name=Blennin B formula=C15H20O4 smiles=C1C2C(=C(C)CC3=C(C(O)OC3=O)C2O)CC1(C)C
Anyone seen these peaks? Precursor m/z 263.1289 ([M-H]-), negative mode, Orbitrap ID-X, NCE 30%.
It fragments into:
# Abundant, 30-100%
201.1283 [C14H17O-]
# Less abundant, 5-30%
145.0661 [C10H9O-] 173.1336 [C13H17-] 175.1129 [C12H15O-] 189.1284 [C13H17O-] 191.1441 [C13H19O-] 219.1387 [C14H19O2-] 245.1177 [C15H17O3-]
